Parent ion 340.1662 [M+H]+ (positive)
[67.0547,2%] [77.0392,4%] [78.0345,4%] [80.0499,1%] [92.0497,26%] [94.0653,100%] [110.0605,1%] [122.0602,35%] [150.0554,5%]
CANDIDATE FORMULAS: C16H22FN3O4 (-1.5 ppm), C19H21N3O3 (+1.9 ppm), C14H21F4N3O2 (+5.7 ppm), C17H20F3N3O (+9.1 ppm), C15H17N9O (+9.8 ppm); 44 CHNOPSFCl formulas within 10 ppm
FORMULA: C19H21N3O3
FRAGMENTS: 150.0554 C8H8NO2+; 122.0602 C7H8NO+; 94.0653 C6H8N+; 92.0497 C6H6N+; 78.0345 C5H4N+; 77.0392 C6H5+
SMILES: Cc1ccn(CC(=O)NC2CC(C)N(c3ccccc3)C2=O)c(=O)c1
INSTRUMENT: Bruker timsTOF Pro 2
COLLISION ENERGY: 60 eV
CCS: 177.4
